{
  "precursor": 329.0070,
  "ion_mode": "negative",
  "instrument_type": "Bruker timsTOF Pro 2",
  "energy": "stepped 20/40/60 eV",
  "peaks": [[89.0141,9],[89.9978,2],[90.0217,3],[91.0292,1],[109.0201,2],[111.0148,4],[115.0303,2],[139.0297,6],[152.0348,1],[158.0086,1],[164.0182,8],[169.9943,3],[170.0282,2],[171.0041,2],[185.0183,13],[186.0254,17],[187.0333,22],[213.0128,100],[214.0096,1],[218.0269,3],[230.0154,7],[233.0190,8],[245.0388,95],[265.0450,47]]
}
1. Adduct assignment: [M-H]-
2. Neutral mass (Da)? 330.0144
3. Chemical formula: C12H11FN2O4S2
4. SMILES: COC(=O)c1scc(C)c1S(=O)(=O)Nc1ncccc1F
